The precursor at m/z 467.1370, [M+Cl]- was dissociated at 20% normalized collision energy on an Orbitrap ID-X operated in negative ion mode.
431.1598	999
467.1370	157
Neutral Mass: 432.1672
Formula: C20H24F4N2O4
Rdbe: 8
Groups: amide, ketone, carbamate, benzene ring, piperidine, trifluoromethyl, aryl fluoride
Smiles: CC(C)(C)OC(=O)N1CCC(C(=O)NCC(=O)c2ccc(F)c(C(F)(F)F)c2)CC1
